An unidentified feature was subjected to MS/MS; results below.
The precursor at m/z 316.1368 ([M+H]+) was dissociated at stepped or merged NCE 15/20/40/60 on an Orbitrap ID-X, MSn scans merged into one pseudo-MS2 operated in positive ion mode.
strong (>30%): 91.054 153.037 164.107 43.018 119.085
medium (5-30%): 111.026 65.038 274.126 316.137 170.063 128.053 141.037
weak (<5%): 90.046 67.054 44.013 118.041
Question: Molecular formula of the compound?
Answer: C18H21NO2S
Question: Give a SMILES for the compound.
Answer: CCC(C(=O)NCCc1ccc(C(C)=O)s1)c1ccccc1
